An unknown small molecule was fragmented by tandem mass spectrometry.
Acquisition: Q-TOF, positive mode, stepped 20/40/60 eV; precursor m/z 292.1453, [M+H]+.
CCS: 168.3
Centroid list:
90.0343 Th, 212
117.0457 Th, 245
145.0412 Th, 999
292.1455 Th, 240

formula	C18H17N3O
smiles	O=C(c1cccc2cn[nH]c12)N1CC(Cc2ccccc2)C1
